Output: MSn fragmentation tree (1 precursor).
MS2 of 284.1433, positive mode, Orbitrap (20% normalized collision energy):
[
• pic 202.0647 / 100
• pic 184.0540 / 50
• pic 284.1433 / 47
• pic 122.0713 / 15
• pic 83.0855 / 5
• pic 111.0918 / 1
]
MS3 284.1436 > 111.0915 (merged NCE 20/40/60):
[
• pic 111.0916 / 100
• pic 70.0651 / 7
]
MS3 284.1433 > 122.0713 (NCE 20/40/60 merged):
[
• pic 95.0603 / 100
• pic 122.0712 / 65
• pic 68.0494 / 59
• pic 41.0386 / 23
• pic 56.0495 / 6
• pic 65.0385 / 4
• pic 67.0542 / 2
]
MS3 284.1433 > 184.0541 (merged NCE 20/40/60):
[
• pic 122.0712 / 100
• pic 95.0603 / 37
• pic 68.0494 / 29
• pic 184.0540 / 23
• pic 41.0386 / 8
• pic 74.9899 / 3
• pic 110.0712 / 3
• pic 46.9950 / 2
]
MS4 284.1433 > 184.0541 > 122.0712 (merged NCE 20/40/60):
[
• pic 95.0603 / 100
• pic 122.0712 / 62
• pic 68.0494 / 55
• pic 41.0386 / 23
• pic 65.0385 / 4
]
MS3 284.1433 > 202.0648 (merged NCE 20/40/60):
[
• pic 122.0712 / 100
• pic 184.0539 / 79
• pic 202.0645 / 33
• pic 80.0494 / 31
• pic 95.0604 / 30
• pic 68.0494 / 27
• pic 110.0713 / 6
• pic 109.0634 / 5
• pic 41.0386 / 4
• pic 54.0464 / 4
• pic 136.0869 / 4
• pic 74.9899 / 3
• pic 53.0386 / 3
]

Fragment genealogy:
C13H22N3O2S+ -(C7H14O2S)-> C6H8N3+
C13H22N3O2S+ -(C6H12O)-> C7H10N3OS+ -(CH2OS)-> C6H8N3+
C13H22N3O2S+ -(C6H10)-> C7H12N3O2S+
1. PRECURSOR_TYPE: [M+H]+
2. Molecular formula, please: C13H21N3O2S
3. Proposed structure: O=S(=O)(CCn1cc(C2CC2)nn1)C1CCCCC1
